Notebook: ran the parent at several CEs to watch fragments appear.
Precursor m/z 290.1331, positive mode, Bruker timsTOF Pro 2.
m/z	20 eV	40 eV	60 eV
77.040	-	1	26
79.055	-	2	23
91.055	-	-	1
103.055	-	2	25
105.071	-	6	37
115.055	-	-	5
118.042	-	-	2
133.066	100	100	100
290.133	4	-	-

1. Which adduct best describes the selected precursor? [M+H]+
2. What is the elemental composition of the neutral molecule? C15H19N3OS
3. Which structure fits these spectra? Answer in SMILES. CC(C)(C)c1nnc(NCc2ccc3c(c2)CCO3)s1
